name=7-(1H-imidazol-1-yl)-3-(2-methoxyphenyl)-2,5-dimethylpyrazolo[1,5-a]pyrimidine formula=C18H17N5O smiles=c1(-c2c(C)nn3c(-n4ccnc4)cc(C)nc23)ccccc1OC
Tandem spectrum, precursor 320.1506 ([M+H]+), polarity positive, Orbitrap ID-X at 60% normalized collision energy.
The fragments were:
304.120	6	C17H14N5O+
290.104	6	C16H12N5O+
288.125	11	C17H14N5+
248.106	7
237.090	18	C14H11N3O+
236.082	10	C14H10N3O+
209.095	6
196.063	19
171.055	50
170.060	8
168.068	15
145.052	15
119.049	58
115.054	7
91.054	100	C7H7+
69.044	9	C3H5N2+
